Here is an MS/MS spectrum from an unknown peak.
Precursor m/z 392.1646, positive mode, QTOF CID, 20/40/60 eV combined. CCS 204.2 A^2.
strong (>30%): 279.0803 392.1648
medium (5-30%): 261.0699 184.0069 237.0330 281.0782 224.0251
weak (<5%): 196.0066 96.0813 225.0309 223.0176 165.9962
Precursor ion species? [M+H]+. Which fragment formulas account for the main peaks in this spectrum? 279.0803 C13H15N2O3S+; 261.0699 C13H13N2O2S+; 237.0330 C10H9N2O3S+. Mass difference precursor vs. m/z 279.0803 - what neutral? C6H11NO. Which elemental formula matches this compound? C19H25N3O4S. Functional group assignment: ester; amide; thiophene; pyrimidine. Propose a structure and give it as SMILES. Cc1c(C(=O)OCC(=O)NCC(C)C)sc2nc3n(c(=O)c12)CCCCC3.
